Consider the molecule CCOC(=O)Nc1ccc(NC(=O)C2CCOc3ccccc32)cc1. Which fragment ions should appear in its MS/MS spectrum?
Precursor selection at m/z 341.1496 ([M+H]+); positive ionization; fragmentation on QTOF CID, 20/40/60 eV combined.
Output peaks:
77.039 7 C6H5+
79.054 7 C6H7+
103.055 6 C8H7+
105.070 52 C8H9+
107.061 7 C6H7N2+
133.065 100 C9H9O+
135.056 3 C7H7N2O+
153.066 3 C7H9N2O2+
181.098 11 C9H13N2O2+
313.119 6 C17H17N2O4+
341.150 21 C19H21N2O4+
Collision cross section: 188.2
